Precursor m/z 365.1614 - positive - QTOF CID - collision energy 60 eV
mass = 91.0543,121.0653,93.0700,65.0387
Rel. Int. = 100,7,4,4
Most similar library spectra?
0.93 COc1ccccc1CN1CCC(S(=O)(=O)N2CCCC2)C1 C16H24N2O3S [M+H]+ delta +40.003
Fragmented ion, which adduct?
[M+H]+
Formula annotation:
C20H20N4O3
Give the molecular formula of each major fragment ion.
121.0653 C8H9O+, 93.0700 C7H9+, 91.0543 C7H7+, 65.0387 C5H5+
Diagnostic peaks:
91.0543 = benzyl/tropylium
Functional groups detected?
amide, lactam, methoxy, benzene ring, piperazine, imidazole
Proposed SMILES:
COc1ccccc1Cn1cnc2cc(C(=O)N3CCNC(=O)C3)ccc21
